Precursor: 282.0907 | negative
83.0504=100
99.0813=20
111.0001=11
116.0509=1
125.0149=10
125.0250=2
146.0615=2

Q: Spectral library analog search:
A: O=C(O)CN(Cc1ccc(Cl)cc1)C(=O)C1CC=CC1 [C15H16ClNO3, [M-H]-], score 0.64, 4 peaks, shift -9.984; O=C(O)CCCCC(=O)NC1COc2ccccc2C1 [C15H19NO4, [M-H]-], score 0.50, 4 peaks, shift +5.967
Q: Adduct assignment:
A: [M-H]-
Q: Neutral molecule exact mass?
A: 283.0975
Q: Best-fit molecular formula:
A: C14H18ClNO3
Q: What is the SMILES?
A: O=C(O)C(C(C)C)N(Cc1ccc(Cl)cc1)C(C)=O
Q: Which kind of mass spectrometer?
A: Bruker timsTOF Pro 2
Q: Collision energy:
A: 60 eV
